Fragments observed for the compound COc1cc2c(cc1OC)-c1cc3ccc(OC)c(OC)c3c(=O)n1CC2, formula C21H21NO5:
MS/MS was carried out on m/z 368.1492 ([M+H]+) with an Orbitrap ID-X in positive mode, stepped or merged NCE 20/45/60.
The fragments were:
major: 310.108 [C18H16NO4+], 338.102 [C19H16NO5+], 368.149 [C21H22NO5+]
moderate: 353.125 [C20H19NO5+]
minor: 294.076 [C17H12NO4+], 295.084 [C17H13NO4+], 322.071, 323.079 [C18H13NO5+], 324.123 [C19H18NO4+], 335.115 [C20H17NO4+], 352.118 [C20H18NO5+]
